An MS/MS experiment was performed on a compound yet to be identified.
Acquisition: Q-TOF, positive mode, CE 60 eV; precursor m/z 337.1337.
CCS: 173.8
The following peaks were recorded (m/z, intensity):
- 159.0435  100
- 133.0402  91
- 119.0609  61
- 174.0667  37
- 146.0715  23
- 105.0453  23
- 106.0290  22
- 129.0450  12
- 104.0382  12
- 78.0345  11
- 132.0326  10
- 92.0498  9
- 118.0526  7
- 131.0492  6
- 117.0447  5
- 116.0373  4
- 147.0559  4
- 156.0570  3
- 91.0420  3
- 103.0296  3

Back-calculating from [M+H]+, 337.1337 - 1.0073 yields a neutral mass of 336.1264 Da.
Mass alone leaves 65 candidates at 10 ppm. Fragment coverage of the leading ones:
C15H18ClFN6 -0.4 ppm, 100%
C13H14F2N8O +1.7 ppm, 100%
C15H20N4O3S +2.4 ppm, 100%
The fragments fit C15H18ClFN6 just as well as C15H20N4O3S, but the true formula is C15H20N4O3S (+2.4 ppm, RDBE 8).
The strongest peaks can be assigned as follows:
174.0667 C9H8N3O+, loss of C6H13NO2S
146.0715 C8H8N3+, loss of C7H13NO3S
133.0402 C7H5N2O+, loss of C8H16N2O2S
119.0609 C7H7N2+, loss of C8H14N2O3S
105.0453 C6H5N2+, loss of C9H16N2O3S
Fragment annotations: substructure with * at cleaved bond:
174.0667 *C(=O)c1c[nH]cc1-c1cnn(C)c1
146.0715 *c1c[nH]cc1-c1cnn(C)c1
Our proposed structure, CC1CN(C(=O)c2c[nH]cc2-c2cnn(C)c2)CCS(=O)(=O)C1, matches the formula C15H20N4O3S.
